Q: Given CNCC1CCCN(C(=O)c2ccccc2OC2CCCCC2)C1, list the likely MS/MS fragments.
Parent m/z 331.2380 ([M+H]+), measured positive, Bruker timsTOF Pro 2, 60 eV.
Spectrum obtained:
abundant, > 30 % at m/z 98.097 [C6H12N+]	121.029 [C7H5O2+].
less abundant, 5–30 % at m/z 93.034 [C6H5O+]	129.139 [C7H17N2+]	131.050 [C9H7O+].
low abundance, ≤ 5 % at m/z 107.050 [C7H7O+]	144.057 [C10H8O+]	185.097 [C13H13O+].
